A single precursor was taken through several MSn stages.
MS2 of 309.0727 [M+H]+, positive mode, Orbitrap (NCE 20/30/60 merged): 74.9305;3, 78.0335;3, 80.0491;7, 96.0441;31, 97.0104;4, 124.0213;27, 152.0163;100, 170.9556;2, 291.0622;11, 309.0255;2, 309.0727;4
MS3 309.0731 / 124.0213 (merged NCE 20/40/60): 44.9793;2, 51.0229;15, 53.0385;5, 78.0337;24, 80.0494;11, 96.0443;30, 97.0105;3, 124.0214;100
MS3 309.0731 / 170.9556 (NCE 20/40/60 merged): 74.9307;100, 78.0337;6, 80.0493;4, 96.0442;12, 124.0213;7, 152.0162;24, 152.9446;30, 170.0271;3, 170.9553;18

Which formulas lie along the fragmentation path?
C14H17N2O2S2+, minus C8H11NO2S gives C6H6NS+
1. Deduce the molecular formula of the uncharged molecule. C14H16N2O2S2
2. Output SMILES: CSc1ncccc1C(=O)NCC(C)(O)c1cccs1
